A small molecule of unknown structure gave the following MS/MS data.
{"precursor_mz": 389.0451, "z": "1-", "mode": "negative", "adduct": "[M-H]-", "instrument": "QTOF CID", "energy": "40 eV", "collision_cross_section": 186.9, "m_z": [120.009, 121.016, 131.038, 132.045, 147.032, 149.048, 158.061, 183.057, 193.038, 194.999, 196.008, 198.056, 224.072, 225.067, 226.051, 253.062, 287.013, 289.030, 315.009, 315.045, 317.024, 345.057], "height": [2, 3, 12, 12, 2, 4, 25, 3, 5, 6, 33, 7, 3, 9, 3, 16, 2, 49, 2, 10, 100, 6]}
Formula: C17H14N2O7S
Smiles: C1COc2cc(NS(=O)(=O)c3ccc4c(c3)CC(=O)N4)c(C(=O)O)cc2O1
